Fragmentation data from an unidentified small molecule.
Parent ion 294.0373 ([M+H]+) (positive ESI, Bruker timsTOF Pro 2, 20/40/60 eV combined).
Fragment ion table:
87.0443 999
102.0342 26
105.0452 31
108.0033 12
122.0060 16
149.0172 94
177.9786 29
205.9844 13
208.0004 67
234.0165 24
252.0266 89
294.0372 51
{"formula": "C12H11N3O2S2", "groups": "ester, thioether, benzene ring, thiazole", "smiles": "CC(=O)OCCSc1nnc2sc3ccccc3n12"}
